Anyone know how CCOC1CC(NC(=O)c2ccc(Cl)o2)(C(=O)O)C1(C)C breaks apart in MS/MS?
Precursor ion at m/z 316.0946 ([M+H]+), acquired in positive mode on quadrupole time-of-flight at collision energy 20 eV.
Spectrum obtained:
96.082/2.9; 97.065/4.0; 125.096/9.7; 128.974/14.6; 143.107/2.9; 197.996/3.8; 224.048/16.3; 252.042/22.4; 270.054/4.5; 270.090/100.0; 298.084/4.2; 316.096/3.9.
CCS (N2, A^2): 167.8
